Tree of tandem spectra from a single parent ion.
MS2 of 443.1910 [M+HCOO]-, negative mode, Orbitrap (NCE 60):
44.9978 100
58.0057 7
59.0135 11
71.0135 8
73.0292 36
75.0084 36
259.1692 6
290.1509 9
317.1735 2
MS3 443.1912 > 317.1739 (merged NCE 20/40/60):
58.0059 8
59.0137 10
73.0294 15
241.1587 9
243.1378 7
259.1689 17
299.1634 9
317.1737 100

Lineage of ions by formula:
C21H31O10- -(C2H6O6)-> C19H25O4-
formula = C20H30O8
class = Terpene lactones
smiles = CC1=C2CC3OC(=O)C(O)C4(O)C(C)C(O)C(O)C(C2(C)C(O)C(O)C1)C34C
